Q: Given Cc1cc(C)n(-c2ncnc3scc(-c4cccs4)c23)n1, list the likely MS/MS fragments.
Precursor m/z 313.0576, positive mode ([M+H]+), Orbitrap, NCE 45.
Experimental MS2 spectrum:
313.0576|100 "C15H13N4S2+";216.9888|93 "C10H5N2S2+";97.0756|68 "C5H9N2+";272.0312|56;270.0280|32;173.0163|15;56.0492|12;269.0199|7;189.9777|6;146.0052|6;245.0206|5;165.1131|5;70.0648|5
